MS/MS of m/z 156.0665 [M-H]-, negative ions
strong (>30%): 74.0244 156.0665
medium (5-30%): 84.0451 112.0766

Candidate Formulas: C7H11NO3 (-0.7 ppm)
Formula: C7H11NO3
Precursor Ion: C7H10NO3-
Smiles: C1CCC1C(=O)NCC(=O)O
Instrument: Orbitrap ID-X
Collision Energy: NCE 20
